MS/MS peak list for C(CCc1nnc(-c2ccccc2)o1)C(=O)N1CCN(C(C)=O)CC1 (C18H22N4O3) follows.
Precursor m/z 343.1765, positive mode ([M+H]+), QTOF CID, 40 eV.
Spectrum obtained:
strong (>30%): 187.087 215.082
medium (5-30%): 105.034
weak (<5%): 87.092 119.061 161.071
